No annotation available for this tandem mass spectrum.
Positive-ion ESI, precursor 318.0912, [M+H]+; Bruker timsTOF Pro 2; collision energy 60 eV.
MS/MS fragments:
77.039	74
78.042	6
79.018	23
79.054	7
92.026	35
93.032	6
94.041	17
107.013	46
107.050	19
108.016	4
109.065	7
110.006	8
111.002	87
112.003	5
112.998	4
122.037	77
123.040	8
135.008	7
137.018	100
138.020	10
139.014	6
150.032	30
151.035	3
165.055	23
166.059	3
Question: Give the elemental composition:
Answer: C15H15N3O3S
Question: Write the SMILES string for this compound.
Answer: COc1ccc(OC)c(C(=O)NCc2cn3ccsc3n2)c1
